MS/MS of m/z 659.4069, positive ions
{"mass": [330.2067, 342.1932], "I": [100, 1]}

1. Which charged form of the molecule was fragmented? [2M+H]+
2. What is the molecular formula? C20H27NO3
3. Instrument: Bruker timsTOF Pro 2
4. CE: 20 eV
5. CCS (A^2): 265.6
